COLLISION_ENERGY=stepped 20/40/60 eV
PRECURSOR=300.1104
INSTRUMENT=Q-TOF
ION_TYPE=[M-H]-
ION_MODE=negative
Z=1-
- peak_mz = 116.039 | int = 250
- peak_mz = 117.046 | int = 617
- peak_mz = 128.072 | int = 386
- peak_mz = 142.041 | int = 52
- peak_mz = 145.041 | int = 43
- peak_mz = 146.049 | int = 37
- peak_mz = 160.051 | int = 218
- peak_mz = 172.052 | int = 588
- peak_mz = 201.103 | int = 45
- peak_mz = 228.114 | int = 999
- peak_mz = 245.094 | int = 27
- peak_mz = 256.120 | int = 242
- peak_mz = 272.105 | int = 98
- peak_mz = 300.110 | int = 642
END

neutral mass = 301.1175
fragments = 256.120 C13H14N5O-, 128.072 C6H10NO2-
formula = C14H15N5O3
smiles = CC1(C(=O)O)CCN(C(=O)c2ccc(-n3cnnn3)cc2)C1
name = 3-methyl-1-[4-(1H-1,2,3,4-tetrazol-1-yl)benzoyl]pyrrolidine-3-carboxylic acid
